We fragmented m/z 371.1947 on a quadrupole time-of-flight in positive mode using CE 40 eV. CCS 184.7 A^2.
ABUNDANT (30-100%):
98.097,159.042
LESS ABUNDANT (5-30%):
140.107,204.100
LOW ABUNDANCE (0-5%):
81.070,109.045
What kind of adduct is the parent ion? [M+H]+. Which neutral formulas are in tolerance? C12H25F3N8S (-0.2 ppm), C19H25F3N2O2 (+1.7 ppm), C22H24F2N2O (+4.7 ppm), C12H28FN6O4P (-5.3 ppm), C11H27ClN8O4 (+8.2 ppm); 64 CHNOPSFCl formulas within 10 ppm. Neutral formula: C19H25F3N2O2. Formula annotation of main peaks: 204.100 C10H13F3N+, 159.042 C8H6F3+, 98.097 C6H12N+. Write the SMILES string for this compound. CCN(Cc1ccc(C(F)(F)F)cc1)C(=O)C(CC1CCC1)NC(C)=O.
